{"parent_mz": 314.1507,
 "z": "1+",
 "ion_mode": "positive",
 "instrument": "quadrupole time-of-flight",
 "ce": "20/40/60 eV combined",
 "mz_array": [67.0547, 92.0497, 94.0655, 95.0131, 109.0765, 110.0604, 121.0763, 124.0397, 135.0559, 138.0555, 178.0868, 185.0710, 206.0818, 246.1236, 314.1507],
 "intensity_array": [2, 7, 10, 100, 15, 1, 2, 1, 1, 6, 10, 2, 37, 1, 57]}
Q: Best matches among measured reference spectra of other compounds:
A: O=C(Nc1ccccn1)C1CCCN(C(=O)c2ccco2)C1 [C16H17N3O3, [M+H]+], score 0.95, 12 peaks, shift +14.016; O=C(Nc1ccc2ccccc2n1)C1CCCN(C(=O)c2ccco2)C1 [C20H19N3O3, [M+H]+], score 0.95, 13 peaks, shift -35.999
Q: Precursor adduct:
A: [M+H]+
Q: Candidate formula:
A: C17H19N3O3
Q: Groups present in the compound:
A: amide, pyridine, piperidine, furan
Q: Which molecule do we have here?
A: 1-(furan-2-carbonyl)-N-(4-methylpyridin-2-yl)piperidine-3-carboxamide
Q: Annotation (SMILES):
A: Cc1ccnc(NC(=O)C2CCCN(C(=O)c3ccco3)C2)c1
